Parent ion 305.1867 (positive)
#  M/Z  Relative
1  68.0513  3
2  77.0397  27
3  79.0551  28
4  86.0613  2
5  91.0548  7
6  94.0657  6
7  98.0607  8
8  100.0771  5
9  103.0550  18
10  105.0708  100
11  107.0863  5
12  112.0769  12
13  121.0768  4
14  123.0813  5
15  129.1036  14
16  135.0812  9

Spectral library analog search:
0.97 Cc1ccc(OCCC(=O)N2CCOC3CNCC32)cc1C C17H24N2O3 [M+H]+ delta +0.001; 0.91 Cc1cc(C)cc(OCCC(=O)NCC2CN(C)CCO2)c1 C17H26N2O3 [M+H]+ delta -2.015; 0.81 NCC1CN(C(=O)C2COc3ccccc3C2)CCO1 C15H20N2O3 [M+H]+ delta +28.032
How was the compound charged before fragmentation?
[M+H]+
Uncharged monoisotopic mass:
304.1787
Possible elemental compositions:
C17H24N2O3 (+2.4 ppm), C12H25ClN6O (+5.2 ppm), C11H25N6O2P (+5.8 ppm); 15 CHNOPSFCl formulas within 10 ppm
Top-ranked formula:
C17H24N2O3
Diagnostic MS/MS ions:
100.0771 = methylene-morpholinium; 77.0397 = phenyl
What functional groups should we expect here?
amide, secondary amine, benzene ring, morpholine, pyrrolidine
Predicted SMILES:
Cc1cccc(OCCC(=O)N2CCOC3CNCC32)c1C
Structure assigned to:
1-[(4aR,7aS)-octahydropyrrolo[3,4-b][1,4]oxazin-4-yl]-3-(2,3-dimethylphenoxy)propan-1-one
MS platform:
Bruker timsTOF Pro 2
Energy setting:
60 eV
CCS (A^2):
170.2
